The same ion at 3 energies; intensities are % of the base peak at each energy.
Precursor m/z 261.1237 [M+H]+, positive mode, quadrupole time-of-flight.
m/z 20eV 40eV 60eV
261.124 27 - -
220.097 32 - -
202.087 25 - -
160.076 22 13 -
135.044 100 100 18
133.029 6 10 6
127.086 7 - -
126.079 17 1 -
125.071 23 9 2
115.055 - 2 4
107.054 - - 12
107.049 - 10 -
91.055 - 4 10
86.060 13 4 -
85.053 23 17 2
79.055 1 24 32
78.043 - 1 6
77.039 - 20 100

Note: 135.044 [C8H7O2+] is the top peak at low CE, replaced by 77.039 [C6H5+] once the energy is high.
FRAGMENTS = 135.044 C8H7O2+; 126.079 C6H10N2O+; 125.071 C6H9N2O+; 107.049 C7H7O+; 79.055 C6H7+; 77.039 C6H5+
FORMULA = C14H16N2O3
SMILES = Cc1noc(C)c1N(C)Cc1ccccc1C(=O)O
